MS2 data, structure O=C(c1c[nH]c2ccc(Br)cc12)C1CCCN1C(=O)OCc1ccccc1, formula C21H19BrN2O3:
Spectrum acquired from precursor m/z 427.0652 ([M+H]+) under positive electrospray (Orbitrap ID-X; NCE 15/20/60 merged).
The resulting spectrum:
x=65.038; height=0.02
x=70.065; height=0.88
x=91.054; height=1.00
x=114.054; height=0.08
x=160.112; height=0.09
x=196.099; height=0.02
x=286.023; height=0.11
x=365.064; height=0.05
x=383.075; height=0.34
